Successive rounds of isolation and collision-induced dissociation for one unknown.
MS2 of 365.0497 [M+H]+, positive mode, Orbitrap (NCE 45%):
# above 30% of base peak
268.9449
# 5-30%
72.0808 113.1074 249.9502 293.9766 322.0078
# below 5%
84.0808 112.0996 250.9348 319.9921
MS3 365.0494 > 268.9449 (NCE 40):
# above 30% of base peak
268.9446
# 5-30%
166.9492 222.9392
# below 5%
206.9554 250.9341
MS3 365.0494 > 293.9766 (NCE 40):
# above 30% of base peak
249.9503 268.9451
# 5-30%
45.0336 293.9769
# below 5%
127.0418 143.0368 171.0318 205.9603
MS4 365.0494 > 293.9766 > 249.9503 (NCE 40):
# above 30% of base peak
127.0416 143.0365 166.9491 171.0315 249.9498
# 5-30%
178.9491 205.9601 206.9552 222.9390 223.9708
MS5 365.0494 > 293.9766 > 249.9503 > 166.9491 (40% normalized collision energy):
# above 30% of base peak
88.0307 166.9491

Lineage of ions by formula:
C16H18BrN2O3+ -(C4H9N)-> C12H9BrNO3+ -(C2H4O)-> C10H5BrNO2+
{"formula": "C16H17BrN2O3", "smiles": "C(C)N1CCN(C(=O)c2cc3cc(Br)ccc3oc2=O)CC1"}
